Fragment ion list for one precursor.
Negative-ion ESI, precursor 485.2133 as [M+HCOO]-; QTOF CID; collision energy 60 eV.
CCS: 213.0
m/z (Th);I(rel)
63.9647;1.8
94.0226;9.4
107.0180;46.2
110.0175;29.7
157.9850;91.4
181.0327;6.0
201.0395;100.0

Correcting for [M+HCOO]-, the parent compound comes out at 485.2133 - 44.9982 = 440.2151 Da.
Exam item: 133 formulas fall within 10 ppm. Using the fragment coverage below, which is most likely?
C20H27F3N6O2 +0.8 ppm, 99%
C22H33FN2O4S +1.3 ppm, 99%
C25H32F4S -2.2 ppm, 99%
The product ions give C22H33FN2O4S and C25H32F4S the same support; formula: C22H33FN2O4S (+1.3 ppm, RDBE 7).
Candidate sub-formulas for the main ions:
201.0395 C9H10FO2S-, loss of C14H24N2O4
181.0327 C9H9O2S-, loss of C14H25FN2O4
157.9850 C6H3FO2S-, loss of C17H31N2O4
107.0180 C3H7O2S-, loss of C20H27FN2O4
94.0226 C6H3F-, loss of C17H31N2O6S
Cleavage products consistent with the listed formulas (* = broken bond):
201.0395 *c1cc(S(=O)(=O)C(C)C)ccc1F
181.0327 *c1ccc(S(=O)(=O)C(C)C)cc1*
157.9850 *c1cc(S(*)(=O)=O)ccc1F
107.0180 *S(=O)(=O)C(C)C
Final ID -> c1(S(=O)(=O)C(C)C)ccc(F)c(C(=O)NCC2(CN3CCOCC3)CCCCC2)c1 | C22H33FN2O4S
